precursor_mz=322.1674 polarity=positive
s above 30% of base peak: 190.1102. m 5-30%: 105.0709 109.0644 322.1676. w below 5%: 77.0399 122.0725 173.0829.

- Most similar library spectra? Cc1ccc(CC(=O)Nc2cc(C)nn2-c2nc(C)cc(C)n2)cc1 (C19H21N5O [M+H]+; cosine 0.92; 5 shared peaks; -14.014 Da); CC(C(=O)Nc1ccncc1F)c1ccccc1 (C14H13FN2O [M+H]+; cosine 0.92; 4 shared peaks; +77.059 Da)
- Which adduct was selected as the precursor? [M+H]+
- Which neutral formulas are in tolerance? C15H28FNOS2 (+1.5 ppm), C18H19N5O (+3.6 ppm), C10H23N7O3S (+5.7 ppm); 24 CHNOPSFCl formulas within 10 ppm
- What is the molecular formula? C18H19N5O
- What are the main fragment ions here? 190.1102 C9H12N5+, 105.0709 C8H9+
- Unsaturation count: 12
- Functional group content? amide; benzene ring; pyrazole
- Best-matching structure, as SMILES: Cc1cccc(CC(=O)Nc2cc(C)nn2-c2ccc(C)nn2)c1
- Instrument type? Bruker timsTOF Pro 2
- CE: stepped 20/40/60 eV
